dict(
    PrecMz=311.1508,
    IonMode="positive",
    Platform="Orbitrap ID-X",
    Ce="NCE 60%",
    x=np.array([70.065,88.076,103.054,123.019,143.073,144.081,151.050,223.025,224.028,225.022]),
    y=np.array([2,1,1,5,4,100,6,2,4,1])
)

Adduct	[M+H]+
Formula	C17H18N4O2
Smiles	Cc1cc2cc(CNC(=O)c3cnn4c3OCCC4)ccc2[nH]1
